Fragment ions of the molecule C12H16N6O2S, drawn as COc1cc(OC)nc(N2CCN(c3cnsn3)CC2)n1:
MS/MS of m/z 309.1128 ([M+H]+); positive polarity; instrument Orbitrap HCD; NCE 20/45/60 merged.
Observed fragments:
s > 30 %: 182.0925 [C8H12N3O2+], 309.1129 [C12H17N6O2S+]
m 5–30 %: 69.0446, 83.0603 [C4H7N2+], 128.0276 [C4H6N3S+], 139.0740 [C6H9N3O+], 167.0690 [C7H9N3O2+]
w ≤ 5 %: 74.0058, 100.0392, 137.0583 [C6H7N3O+], 139.0502 [C6H7N2O2+], 166.0611 [C7H8N3O2+], 208.1083 [C10H14N3O2+]
